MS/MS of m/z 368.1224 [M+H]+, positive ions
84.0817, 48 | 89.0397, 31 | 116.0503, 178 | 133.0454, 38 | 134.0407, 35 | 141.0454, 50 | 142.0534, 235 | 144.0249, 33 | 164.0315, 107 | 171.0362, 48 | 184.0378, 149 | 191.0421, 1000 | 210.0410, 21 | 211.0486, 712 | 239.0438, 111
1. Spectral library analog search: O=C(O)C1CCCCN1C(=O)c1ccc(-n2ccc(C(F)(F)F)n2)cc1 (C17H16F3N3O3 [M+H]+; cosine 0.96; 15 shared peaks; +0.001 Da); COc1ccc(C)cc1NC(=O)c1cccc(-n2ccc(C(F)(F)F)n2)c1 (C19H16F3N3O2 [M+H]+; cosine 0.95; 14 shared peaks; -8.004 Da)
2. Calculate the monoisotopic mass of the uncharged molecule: 367.1144
3. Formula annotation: C17H16F3N3O3
4. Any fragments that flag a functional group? 84.0817 = tetrahydropyridinium (piperidine type)
5. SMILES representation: O=C(O)C1CCCCN1C(=O)c1cccc(-n2ccc(C(F)(F)F)n2)c1
6. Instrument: Bruker timsTOF Pro 2
7. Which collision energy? 60 eV
8. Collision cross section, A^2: 183.8
